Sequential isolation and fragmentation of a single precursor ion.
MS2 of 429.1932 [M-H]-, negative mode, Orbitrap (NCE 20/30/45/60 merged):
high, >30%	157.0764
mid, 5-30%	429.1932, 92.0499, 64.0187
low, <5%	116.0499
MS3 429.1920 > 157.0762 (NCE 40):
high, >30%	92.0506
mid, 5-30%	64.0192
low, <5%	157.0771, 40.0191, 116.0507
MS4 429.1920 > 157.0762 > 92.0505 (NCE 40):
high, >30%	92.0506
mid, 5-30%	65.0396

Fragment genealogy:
C25H25N4O3- -(C15H16N2O3)-> C10H9N2-
Q: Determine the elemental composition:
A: C25H26N4O3
Q: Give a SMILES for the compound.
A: C1(=O)C(=O)C(=C(O)c2cnn(-c3ccccc3)c2C)C(c2ccccc2)N1CCN(C)C
